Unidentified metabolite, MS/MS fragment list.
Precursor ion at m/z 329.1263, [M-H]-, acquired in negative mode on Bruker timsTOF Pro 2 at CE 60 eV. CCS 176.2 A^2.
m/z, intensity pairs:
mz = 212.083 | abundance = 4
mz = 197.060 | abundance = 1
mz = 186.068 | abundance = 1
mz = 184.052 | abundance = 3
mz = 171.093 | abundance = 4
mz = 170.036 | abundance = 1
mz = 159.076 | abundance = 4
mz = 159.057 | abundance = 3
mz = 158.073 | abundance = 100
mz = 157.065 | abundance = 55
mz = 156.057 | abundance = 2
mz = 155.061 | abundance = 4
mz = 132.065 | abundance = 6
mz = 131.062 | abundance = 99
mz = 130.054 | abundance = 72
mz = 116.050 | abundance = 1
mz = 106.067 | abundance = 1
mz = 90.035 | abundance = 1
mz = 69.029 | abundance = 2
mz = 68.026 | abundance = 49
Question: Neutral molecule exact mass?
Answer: 330.1328
Question: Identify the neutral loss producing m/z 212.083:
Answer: C4H7NO3
Question: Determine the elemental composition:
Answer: C16H18N4O4
Question: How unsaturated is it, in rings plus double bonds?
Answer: 10
Question: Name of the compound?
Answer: 2-{4-[2-methyl-4-(1H-1,2,4-triazol-1-yl)benzoyl]morpholin-2-yl}acetic acid
Question: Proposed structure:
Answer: Cc1cc(-n2cncn2)ccc1C(=O)N1CCOC(CC(=O)O)C1
